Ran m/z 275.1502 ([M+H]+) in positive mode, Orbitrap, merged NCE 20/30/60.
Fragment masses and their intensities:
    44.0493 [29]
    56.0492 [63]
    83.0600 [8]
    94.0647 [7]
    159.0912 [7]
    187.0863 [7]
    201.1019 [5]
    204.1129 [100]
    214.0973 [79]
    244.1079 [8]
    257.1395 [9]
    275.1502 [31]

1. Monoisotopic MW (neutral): 274.1430
2. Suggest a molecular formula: C14H18N4O2
3. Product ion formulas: 214.0973 C12H12N3O+, 204.1129 C11H14N3O+, 56.0492 C3H6N+
4. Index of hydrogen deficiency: 8
5. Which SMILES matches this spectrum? CNCC(=O)Nc1c(C)n(C)n(-c2ccccc2)c1=O
